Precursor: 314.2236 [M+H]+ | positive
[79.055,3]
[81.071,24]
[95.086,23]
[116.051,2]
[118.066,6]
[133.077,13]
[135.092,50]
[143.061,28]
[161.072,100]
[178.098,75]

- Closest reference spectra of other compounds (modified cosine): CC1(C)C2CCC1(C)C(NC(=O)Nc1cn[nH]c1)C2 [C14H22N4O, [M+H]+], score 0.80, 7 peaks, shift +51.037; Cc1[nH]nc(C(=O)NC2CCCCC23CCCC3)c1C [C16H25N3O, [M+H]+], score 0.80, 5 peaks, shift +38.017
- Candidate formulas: C17H32NO2P (-2.4 ppm), C19H27N3O (+2.9 ppm), C9H28FN9S (-2.9 ppm); 11 CHNOPSFCl formulas within 10 ppm
- What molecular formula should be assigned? C19H27N3O
- What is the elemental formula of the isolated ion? C19H28N3O+
- Which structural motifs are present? aniline nitrogen, urea, benzene ring
- Structure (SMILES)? NC(=O)N1CCc2ccc(NC3CCC4(CCCC4)CC3)cc21
- MS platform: Bruker timsTOF Pro 2
- Which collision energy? 40 eV
- CCS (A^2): 184.7
